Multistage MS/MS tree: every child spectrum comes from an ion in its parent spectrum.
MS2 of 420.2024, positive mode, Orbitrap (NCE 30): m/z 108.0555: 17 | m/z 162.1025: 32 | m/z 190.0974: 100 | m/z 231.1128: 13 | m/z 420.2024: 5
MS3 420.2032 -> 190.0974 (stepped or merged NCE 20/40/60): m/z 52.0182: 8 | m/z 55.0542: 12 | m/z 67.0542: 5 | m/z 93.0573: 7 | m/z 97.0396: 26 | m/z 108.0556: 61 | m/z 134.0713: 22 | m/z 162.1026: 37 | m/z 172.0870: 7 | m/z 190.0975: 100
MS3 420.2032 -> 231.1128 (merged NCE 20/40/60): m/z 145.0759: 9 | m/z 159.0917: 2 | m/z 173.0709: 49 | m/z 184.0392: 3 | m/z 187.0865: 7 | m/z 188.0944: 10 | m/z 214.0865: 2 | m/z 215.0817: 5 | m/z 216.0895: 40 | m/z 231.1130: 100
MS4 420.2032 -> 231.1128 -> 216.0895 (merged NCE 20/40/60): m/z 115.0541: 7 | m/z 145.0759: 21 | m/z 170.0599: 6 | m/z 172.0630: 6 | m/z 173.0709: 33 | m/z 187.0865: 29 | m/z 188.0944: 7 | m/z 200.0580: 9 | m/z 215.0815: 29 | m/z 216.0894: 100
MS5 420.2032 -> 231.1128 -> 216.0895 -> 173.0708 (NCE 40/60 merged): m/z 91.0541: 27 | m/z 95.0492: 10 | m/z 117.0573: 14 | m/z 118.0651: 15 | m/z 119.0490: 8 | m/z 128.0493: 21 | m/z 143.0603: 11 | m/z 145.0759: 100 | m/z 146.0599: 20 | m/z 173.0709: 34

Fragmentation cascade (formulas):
C23H26N5O3+ -(C13H14N2O2)-> C10H12N3O+
C23H26N5O3+ -(C10H11N3O)-> C13H15N2O2+ -(CH3)-> C12H12N2O2+ -(C2H3O)-> C10H9N2O+
{"adduct": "[M+H]+", "formula": "C23H25N5O3", "smiles": "COc1cc(OC)cc(-c2cccc(NC(=O)C3CCN(c4cnccn4)CC3)n2)c1"}
